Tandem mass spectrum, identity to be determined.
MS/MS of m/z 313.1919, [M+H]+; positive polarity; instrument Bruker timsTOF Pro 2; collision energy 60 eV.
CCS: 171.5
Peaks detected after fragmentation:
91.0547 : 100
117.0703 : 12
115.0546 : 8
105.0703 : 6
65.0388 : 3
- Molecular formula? C19H24N2O2
- Elucidated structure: O=C(NCCCc1ccccc1)NC(CO)Cc1ccccc1
- Name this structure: 3-[(2S)-1-hydroxy-3-phenylpropan-2-yl]-1-(3-phenylpropyl)urea
